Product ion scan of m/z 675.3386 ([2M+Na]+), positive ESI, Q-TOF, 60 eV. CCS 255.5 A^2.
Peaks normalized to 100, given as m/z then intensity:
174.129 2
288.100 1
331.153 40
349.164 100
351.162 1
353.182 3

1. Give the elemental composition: C18H22N4O2
2. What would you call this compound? 3-methyl-2-(2-oxopyrrolidin-1-yl)-N-(1-phenyl-1H-pyrazol-3-yl)butanamide
3. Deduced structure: CC(C)C(C(=O)Nc1ccn(-c2ccccc2)n1)N1CCCC1=O
